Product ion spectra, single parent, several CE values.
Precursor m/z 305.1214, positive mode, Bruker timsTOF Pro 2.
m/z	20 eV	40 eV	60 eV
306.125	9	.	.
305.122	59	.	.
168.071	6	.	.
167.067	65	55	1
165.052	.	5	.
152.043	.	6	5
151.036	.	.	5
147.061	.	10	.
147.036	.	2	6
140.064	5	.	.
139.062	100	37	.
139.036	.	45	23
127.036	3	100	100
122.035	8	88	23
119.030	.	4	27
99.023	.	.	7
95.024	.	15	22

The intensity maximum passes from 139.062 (C5H7N4O+) at low energy to 127.036 (C7H5F2+) at high energy.
ADDUCT	[M+H]+
FORMULA	C15H14F2N4O
SMILES	c1ncnc(N)c1C(=O)NC1(c2ccc(F)cc2F)CCC1
NAME	4-amino-N-[1-(2,4-difluorophenyl)cyclobutyl]pyrimidine-5-carboxamide
